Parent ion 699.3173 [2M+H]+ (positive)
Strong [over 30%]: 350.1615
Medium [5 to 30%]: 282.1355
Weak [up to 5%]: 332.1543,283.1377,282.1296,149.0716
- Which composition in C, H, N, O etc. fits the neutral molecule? C19H19N5O2
- Structure, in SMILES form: O=C(Nc1cccc(-c2noc(C3CC3)n2)c1)c1cnn2c1CCCC2
- Best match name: N-[3-(5-cyclopropyl-1,2,4-oxadiazol-3-yl)phenyl]-4H,5H,6H,7H-pyrazolo[1,5-a]pyridine-3-carboxamide
- MS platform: Bruker timsTOF Pro 2
- Which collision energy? 40 eV
- Collision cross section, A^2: 266.0
